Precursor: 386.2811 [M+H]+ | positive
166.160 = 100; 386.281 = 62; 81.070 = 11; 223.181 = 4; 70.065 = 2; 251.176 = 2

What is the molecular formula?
C23H35N3O2
Diagnostic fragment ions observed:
70.065 = pyrrolinium (proline/pyrrolidine immonium)
Calc. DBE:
8
2D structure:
Cc1cc(C)c(NC(=O)CNC(=O)CN2CCC3(CCCCCC3)C2)c(C)c1
Which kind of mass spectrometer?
Bruker timsTOF Pro 2
CE:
stepped 20/40/60 eV
CCS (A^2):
208.5
